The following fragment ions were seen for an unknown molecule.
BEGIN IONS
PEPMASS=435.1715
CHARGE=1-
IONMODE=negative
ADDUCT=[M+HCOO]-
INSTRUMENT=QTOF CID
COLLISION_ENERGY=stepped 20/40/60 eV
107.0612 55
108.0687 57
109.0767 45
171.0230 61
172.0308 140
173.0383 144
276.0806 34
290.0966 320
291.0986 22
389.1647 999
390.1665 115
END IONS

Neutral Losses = CH2O2 (formic acid from the adduct) to 389.1647
Formula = C19H26N4O3S
Smiles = Cc1nn(CC(=O)NC(C)(C)C)c(C)c1S(=O)(=O)N1CCc2ccccc21
Name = N-tert-butyl-2-[4-(2,3-dihydro-1H-indole-1-sulfonyl)-3,5-dimethyl-1H-pyrazol-1-yl]acetamide
